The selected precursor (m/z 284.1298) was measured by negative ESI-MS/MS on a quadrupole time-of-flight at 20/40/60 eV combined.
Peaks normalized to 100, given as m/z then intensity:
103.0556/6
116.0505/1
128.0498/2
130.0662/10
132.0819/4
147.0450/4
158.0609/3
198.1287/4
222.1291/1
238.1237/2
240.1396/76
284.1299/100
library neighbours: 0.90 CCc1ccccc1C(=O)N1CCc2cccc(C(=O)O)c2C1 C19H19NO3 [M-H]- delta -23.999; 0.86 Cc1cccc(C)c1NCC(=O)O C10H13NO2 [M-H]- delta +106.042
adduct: [M-H]-
formula: C17H19NO3
smiles: O=C(O)c1cccc2c1CN(C(=O)C1CC=CCC1)CC2
